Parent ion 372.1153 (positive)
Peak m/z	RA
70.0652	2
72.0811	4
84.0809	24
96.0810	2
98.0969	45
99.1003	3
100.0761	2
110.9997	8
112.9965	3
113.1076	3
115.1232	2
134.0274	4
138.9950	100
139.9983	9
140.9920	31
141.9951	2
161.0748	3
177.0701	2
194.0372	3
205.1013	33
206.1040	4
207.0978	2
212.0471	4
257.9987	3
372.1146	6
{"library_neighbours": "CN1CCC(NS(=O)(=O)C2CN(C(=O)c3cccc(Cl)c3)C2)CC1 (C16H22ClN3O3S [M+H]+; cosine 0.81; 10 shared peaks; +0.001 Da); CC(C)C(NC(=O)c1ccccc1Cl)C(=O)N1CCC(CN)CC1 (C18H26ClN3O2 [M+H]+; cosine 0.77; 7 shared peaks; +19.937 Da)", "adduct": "[M+H]+", "formula": "C16H22ClN3O3S", "fragments": "138.9950 C7H4ClO+; 98.0969 C6H12N+; 84.0809 C5H10N+", "diagnostic_ions": "70.0652 = pyrrolinium (proline/pyrrolidine immonium)", "smiles": "O=C(c1cccc(Cl)c1)N1CC(S(=O)(=O)NCCN2CCCC2)C1", "instrument": "Bruker timsTOF Pro 2", "collision_energy": "40 eV", "ccs": "181.7"}
